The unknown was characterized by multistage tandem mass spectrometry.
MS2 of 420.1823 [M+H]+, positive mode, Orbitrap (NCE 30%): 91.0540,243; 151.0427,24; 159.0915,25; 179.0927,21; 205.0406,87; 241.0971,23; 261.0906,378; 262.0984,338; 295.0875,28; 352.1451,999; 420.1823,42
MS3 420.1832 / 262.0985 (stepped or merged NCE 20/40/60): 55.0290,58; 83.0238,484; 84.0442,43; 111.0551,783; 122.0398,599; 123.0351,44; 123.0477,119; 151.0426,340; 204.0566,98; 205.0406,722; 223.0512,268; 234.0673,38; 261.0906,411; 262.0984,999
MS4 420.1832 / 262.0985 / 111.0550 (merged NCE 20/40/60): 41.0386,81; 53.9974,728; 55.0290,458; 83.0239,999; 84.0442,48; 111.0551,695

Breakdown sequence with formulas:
C23H23FN5O2+, minus C10H10N2 gives C13H13FN3O2+
Question: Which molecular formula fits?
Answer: C23H22FN5O2
Question: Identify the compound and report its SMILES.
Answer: O=C(NCCCn1ccnc1)c1nn(-c2ccc(F)cc2)cc1OCc1ccccc1
